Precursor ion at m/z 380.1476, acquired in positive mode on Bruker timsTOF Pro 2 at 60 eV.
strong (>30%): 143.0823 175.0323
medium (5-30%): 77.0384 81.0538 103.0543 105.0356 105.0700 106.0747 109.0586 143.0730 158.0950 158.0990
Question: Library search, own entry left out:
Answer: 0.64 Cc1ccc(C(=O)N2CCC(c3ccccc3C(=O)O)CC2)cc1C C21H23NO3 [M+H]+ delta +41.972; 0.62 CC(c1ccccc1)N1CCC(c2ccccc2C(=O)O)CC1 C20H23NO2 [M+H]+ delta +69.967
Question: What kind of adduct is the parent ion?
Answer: [M+H]+
Question: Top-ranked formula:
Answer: C20H20F3NO3
Question: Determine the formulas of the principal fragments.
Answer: 158.0950 C11H12N+, 143.0730 C10H9N+, 77.0384 C6H5+
Question: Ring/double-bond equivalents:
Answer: 10
Question: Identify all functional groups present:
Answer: amide, benzene ring, furan, trifluoromethyl
Question: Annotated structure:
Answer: C1Cc2coc(C(=O)NC3(c4cccc(C(F)(F)F)c4)CCOCC3)c2C1
